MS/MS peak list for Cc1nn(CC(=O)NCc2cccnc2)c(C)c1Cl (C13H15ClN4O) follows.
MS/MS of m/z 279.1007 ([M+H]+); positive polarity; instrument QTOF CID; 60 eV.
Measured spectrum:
# m/z, norm. int., annotation
143.0375, 19, C6H8ClN2+
135.0561, 13, C7H7N2O+
121.0756, 4, C7H9N2+
119.0604, 7, C7H7N2+
116.0264, 10, 
107.0604, 27, C6H7N2+
106.0659, 4, 
102.0105, 15, 
93.0571, 61, C6H7N+
92.0496, 100, C6H6N+
81.0571, 20, 
80.0497, 41, C5H6N+
79.0544, 4, 
79.0412, 4, C5H5N+
78.0340, 4, C5H4N+
77.0385, 17, C6H5+
74.9996, 4, 
65.0386, 38, 
Collision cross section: 166.1
